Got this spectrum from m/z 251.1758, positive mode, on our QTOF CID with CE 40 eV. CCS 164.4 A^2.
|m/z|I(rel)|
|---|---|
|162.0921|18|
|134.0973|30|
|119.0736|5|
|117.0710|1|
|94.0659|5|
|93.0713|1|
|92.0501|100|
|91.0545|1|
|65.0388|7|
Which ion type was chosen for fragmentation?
[M+H]+
What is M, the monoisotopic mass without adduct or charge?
250.1681
Formula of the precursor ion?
C14H23N2O2+
Which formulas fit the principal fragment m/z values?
162.0921 C10H12NO+, 134.0973 C9H12N+, 119.0736 C8H9N+, 94.0659 C6H8N+, 92.0501 C6H6N+
Assign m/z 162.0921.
C10H12NO+
Which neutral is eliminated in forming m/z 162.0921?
C4H11NO
Based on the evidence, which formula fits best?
C14H22N2O2
What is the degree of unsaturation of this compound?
5
What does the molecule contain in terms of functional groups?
amide, alcohol, aniline nitrogen, benzene ring
Canonical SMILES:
C(CC)(CO)NC(=O)c1cccc(NC(C)C)c1
